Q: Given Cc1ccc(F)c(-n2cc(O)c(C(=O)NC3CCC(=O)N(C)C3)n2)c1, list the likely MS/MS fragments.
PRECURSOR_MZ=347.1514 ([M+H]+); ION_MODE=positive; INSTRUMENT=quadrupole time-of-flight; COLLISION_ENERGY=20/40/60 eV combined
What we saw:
+++ (30-100%) | 136.056 219.057 [C11H8FN2O2+] 347.152 [C17H20FN4O3+]
++ (5-30%) | 109.045 [C7H6F+] 112.076 [C6H10NO+] 316.110 [C16H15FN3O3+] 329.141 [C17H18FN4O2+]
+ (0-5%) | 84.081 [C5H10N+] 98.061 [C5H8NO+] 116.050 125.016 164.052
Ion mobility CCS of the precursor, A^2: 189.8
